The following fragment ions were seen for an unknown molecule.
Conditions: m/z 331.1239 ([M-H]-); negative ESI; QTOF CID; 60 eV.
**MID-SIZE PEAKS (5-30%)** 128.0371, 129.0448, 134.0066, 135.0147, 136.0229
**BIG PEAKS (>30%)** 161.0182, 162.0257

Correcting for [M-H]-, the parent compound comes out at 331.1239 + 1.0073 = 332.1312 Da.
Formula: C16H20N4O2S, +1.4 ppm, RDBE 9 (one of 63 candidates at 10 ppm).
Diagnostic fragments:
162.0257 C8H6N2S-, loss of C8H13N2O2
161.0182 C8H5N2S-, loss of C8H14N2O2
136.0229 C7H6NS-, loss of C9H13N3O2
135.0147 C7H5NS-, loss of C9H14N3O2
134.0066 C7H4NS-, loss of C9H15N3O2
Rough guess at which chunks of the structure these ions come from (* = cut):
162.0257 *Nc1sc2c(c1C#N)CCC2
161.0182 *Nc1sc2c(c1C#N)CCC2
136.0229 *Nc1sc2c(c1*)CCC2
135.0147 *Nc1sc2c(c1*)CCC2
Confirmed: CC(C(=O)Nc1sc2c(c1C#N)CCC2)N1CCC(C(N)=O)C1 (C16H20N4O2S).
The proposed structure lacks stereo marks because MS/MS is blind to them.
